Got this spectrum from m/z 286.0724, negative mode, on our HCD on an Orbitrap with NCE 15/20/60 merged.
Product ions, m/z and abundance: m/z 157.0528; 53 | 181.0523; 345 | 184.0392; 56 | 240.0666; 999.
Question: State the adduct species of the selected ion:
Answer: [M+HCOO]-
Question: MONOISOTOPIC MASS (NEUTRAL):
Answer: 241.0739
Question: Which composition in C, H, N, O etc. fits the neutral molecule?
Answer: C14H11NO3
Question: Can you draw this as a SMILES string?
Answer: c1(O)cc(C(=O)OC)cc2c1[nH]c1ccccc12
Question: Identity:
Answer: Clausine E
Question: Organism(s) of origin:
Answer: Clausena excavata, Clausena anisata, among others
